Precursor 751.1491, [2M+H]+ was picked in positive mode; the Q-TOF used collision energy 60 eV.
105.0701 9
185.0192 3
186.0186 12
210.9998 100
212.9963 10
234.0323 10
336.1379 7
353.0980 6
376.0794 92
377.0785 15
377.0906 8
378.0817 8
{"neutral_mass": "375.0711", "formula": "C17H17N3O3S2", "precursor_ion": "C34H35N6O6S4+", "name": "N-(3,4-dihydro-2H-1,5-benzodioxepin-7-yl)-2-(dimethylamino)thieno[2,3-d][1,3]thiazole-5-carboxamide", "smiles": "CN(C)c1nc2sc(C(=O)Nc3ccc4c(c3)OCCCO4)cc2s1"}
